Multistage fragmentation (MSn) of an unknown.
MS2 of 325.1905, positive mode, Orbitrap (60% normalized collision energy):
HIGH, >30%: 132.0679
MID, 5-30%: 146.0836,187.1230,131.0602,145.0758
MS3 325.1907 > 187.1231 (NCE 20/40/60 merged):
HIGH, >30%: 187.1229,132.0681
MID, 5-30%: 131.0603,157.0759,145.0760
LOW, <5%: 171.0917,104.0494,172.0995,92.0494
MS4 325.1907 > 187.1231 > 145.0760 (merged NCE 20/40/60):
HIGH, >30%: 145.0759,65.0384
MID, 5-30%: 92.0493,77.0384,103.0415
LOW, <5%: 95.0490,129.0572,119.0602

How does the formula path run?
C20H25N2O2+ -(C8H10O2)-> C12H15N2+ -(C3H6)-> C9H9N2+
The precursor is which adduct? [M+H]+. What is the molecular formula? C20H24N2O2. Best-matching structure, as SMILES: CCC(C)Cn1c(COc2ccc(OC)cc2)nc2ccccc21.
